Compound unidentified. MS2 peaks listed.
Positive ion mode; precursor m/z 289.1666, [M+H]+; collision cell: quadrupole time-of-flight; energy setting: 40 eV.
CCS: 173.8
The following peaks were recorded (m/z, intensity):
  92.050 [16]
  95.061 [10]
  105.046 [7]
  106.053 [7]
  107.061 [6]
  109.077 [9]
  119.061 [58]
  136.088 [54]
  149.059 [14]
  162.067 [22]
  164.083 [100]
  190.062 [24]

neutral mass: 288.1586
precursor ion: C15H21N4O2+
formula: C15H20N4O2
rdbe: 8
smiles: c1ccc(-c2cc(NC(=O)NC3(CC)CCC3)n(C)n2)o1
